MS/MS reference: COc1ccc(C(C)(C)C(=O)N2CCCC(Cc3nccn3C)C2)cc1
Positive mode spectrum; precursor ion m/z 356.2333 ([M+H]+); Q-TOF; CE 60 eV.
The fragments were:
77.039 4 "C6H5+"; 91.055 18 "C7H7+"; 94.042 8; 109.066 26 "C7H9O+"; 121.065 100 "C8H9O+"; 134.073 5 "C7H8N3+"; 149.097 75 "C10H13O+"; 180.150 8 "C10H18N3+"
